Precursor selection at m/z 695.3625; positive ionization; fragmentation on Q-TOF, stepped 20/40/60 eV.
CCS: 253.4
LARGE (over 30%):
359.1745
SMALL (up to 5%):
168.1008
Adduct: [2M+Na]+
Formula: C18H25FN2O3
Precursor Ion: C36H50F2N4NaO6+
Rdbe: 7
Smiles: CN(CC1(O)CCOCC1)C(=O)NC1CCCc2cc(F)ccc21
